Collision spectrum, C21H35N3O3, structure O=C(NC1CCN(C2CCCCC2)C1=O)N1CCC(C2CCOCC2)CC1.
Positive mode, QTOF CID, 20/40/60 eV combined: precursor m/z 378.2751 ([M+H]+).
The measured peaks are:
DOMINANT [> 30 %]: m/z 99.0557 [C4H7N2O+]	170.1546 [C10H20NO+]	209.1291 [C11H17N2O2+]	378.2761 [C21H36N3O3+]
INTERMEDIATE [5–30 %]: m/z 127.0508 [C5H7N2O2+]	196.1337 [C11H18NO2+]
MINOR [≤ 5 %]: m/z 79.0546 [C6H7+]	81.0703 [C6H9+]	83.0859 [C6H11+]	84.0447 [C4H6NO+]	93.0704 [C7H9+]	107.0859 [C8H11+]	109.1020 [C8H13+]	124.1126 [C8H14N+]	166.1231 [C10H16NO+]	181.1342 [C10H17N2O+]
